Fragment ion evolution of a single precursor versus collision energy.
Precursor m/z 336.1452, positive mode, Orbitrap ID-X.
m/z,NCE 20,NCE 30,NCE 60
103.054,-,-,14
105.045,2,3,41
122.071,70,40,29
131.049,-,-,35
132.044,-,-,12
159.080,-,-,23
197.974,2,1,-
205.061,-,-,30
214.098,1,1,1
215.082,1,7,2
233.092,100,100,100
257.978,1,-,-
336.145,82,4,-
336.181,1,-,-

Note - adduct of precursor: [M+H]+. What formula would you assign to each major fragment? 122.071 C6H8N3+. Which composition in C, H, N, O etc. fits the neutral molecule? C18H17N5O2. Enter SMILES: c1ccc(-c2cc(C(=O)NN=Cc3cccnc3)[nH]n2)cc1OCC.
